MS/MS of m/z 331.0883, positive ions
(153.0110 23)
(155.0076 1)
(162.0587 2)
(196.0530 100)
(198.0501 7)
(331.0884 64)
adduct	[M+H]+
formula	C14H19ClN2O3S
fragments	196.0530 C10H11ClNO+
smiles	Cc1c(Cl)cccc1C(=O)NCCN1CCS(=O)(=O)CC1
name	3-chloro-N-[2-(1,1-dioxo-1lambda6-thiomorpholin-4-yl)ethyl]-2-methylbenzamide
instrument	Bruker timsTOF Pro 2
collision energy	20 eV
ccs	179.2
